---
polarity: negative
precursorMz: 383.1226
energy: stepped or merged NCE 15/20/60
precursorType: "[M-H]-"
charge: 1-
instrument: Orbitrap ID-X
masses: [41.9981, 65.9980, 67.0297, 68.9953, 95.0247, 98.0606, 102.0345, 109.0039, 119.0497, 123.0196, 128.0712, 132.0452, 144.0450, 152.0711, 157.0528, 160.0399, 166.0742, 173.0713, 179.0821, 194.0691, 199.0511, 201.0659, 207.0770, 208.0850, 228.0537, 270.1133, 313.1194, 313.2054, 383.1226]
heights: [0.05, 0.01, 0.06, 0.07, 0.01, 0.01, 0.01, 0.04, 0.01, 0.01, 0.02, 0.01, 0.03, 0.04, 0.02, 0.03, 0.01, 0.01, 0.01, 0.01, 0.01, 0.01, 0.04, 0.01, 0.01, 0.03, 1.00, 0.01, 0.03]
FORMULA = C18H19F3N2O4
GROUPS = amide, alcohol, benzene ring, trifluoromethyl
SMILES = O=C(NCC(O)(c1ccccc1)C(F)(F)F)c1coc(C2CCOCC2)n1
